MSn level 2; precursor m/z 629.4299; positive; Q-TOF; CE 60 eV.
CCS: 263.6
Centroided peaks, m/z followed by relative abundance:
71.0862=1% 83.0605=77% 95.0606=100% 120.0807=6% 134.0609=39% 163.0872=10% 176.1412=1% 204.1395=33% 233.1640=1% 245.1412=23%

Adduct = [2M+H]+
Formula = C18H26N4O
Smiles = Cc1c(NC(C)C(C)C)cccc1C(=O)NCc1cnn(C)c1
